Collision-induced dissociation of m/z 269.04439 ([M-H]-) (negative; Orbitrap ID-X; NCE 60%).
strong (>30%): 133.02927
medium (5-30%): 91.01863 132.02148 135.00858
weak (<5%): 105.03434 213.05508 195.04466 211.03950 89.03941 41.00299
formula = C15H10O5
np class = Shikimates and Phenylpropanoids / Flavonoids
name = 7,3',4'-Trihydroxyflavone
smiles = O=c1cc(-c2ccc(O)c(O)c2)oc2cc(O)ccc12
